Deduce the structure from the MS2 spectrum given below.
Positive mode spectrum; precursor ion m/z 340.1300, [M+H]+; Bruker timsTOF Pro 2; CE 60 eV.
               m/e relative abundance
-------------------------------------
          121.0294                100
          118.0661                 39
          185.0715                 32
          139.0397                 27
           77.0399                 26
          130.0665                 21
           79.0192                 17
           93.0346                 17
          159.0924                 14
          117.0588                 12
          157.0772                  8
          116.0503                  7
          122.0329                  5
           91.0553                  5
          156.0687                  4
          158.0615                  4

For [M+H]+ the neutral molecule weighs 340.1300 - 1.0073 = 339.1227.
Entry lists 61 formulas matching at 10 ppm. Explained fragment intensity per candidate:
C15H18FN3O5 -1.0 ppm, 100%
C18H17N3O4 +2.4 ppm, 100%
C12H18N7O3P +5.5 ppm, 100%
Fragment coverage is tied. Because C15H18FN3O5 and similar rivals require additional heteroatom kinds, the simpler C18H17N3O4 is chosen (+2.4 ppm; RDBE 12).
Proposed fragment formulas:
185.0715 C11H9N2O+, loss of C7H9NO3
159.0924 C10H11N2+, loss of C8H7NO4
157.0772 C10H9N2+, loss of C8H9NO4
156.0687 C10H8N2+, loss of C8H10NO4
139.0397 C7H7O3+, loss of C11H11N3O
121.0294 C7H5O2+, loss of C11H13N3O2
93.0346 C6H5O+, loss of C12H13N3O3
79.0192 C5H3O+, loss of C13H15N3O3
77.0399 C6H5+, loss of C12H13N3O4; phenyl
Fragment-to-structure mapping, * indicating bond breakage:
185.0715 *C(=O)c1cnn(-c2ccccc2)c1C
159.0924 *c1cnn(-c2ccccc2)c1C
157.0772 *c1cnn(-c2ccccc2)c1C
156.0687 *c1cnn(-c2ccccc2)c1C
The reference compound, Cc1oc(CNC(=O)c2cnn(-c3ccccc3)c2C)cc1C(=O)O, has the formula C18H17N3O4.
